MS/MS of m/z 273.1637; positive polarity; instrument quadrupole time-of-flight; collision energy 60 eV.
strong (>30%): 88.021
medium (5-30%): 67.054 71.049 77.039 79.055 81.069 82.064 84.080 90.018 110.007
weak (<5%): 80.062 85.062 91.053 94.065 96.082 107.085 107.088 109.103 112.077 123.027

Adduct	[M+H]+
Neutral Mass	272.1558
Candidate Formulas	C13H21F5 (+0.3 ppm), C13H24N2O2S (+2.1 ppm), C18H21FO (-4.5 ppm), C10H22F2N2O4 (+6.1 ppm), C15H25ClO2 (+7.8 ppm); 11 CHNOPSFCl formulas within 10 ppm
Formula	C13H24N2O2S
Fragments	110.007 C5H4NS+, 94.065 C6H8N+, 88.021 C3H6NS+, 82.064 C5H8N+, 81.069 C6H9+, 79.055 C6H7+, 71.049 C4H7O+, 67.054 C5H7+
Smiles	CCC1(CC)C(NC(=O)C2CSCN2)CC1OC
